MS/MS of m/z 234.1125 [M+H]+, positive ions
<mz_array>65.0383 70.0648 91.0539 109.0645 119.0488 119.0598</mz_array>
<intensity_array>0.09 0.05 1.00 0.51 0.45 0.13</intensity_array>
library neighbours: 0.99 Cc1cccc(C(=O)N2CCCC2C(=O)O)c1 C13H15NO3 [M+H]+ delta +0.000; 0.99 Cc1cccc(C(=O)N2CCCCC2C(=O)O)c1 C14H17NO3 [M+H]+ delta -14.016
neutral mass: 233.1052
candidate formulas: C13H15NO3 (+0.1 ppm), C6H15N7OS (-2.8 ppm), C7H16N5O2P (+4.6 ppm); 6 CHNOPSFCl formulas within 5 ppm
formula: C13H15NO3
fragments: 119.0488 C8H7O+, 91.0539 C7H7+, 70.0648 C4H8N+, 65.0383 C5H5+
smiles: Cc1cccc(C(=O)NC2(C(=O)O)CCC2)c1
instrument: Orbitrap ID-X
collision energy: NCE 60
